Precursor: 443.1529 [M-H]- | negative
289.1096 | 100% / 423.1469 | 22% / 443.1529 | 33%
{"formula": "C25H21FN4O3", "fragments": "423.1469 C25H19N4O3-; 289.1096 C17H13N4O-", "neutral_losses": "FH (hydrogen fluoride) to 423.1469", "smiles": "COc1cccc(C(=O)NN=C(c2ccccc2F)c2c(C)[nH]n(-c3ccccc3)c2=O)c1", "instrument": "Orbitrap ID-X", "collision_energy": "20% (normalized)"}
